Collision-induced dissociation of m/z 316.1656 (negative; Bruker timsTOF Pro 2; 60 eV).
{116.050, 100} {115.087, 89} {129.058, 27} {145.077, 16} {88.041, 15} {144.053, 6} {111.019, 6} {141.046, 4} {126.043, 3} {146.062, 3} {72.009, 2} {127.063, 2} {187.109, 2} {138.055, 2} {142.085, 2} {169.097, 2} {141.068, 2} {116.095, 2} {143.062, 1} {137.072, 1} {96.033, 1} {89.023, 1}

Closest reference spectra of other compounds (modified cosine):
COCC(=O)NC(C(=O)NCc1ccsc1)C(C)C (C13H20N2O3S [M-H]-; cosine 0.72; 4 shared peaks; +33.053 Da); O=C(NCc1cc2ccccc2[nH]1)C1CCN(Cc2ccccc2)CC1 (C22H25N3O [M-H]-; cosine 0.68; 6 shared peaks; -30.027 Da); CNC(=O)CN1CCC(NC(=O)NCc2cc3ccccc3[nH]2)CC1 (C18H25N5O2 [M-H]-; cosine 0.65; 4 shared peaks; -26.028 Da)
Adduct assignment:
[M-H]-
Neutral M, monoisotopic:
317.1739
Possible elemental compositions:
C12H23F4N3O2 (+0.7 ppm), C17H23N3O3 (-3.4 ppm), C16H28ClNO3 (-9.1 ppm); 23 CHNOPSFCl formulas within 10 ppm
What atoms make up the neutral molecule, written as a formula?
C17H23N3O3
Fragment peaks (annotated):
129.058 C9H7N-, 116.050 C8H6N-, 115.087 C5H11N2O-
Can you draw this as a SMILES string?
COCC(=O)NC(C(=O)NCc1cc2ccccc2[nH]1)C(C)C
Library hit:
(2S)-N-[(1H-indol-2-yl)methyl]-2-(2-methoxyacetamido)-3-methylbutanamide
